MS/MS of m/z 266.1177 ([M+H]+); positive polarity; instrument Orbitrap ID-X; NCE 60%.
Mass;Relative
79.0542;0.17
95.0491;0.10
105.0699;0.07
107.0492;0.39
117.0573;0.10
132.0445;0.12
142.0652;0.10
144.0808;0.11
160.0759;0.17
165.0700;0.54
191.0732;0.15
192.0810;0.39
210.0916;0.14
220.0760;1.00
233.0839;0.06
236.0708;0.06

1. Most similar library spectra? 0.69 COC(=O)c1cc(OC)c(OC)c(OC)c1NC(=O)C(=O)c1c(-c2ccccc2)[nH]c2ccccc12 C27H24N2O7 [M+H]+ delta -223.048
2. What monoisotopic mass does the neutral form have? 265.1103
3. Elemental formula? C17H15NO2
4. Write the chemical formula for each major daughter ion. 220.0760 C15H10NO+, 192.0810 C14H10N+, 165.0700 C13H9+
5. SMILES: c1ccc(C=C2C(=O)Nc3ccccc32)c(OCC)c1
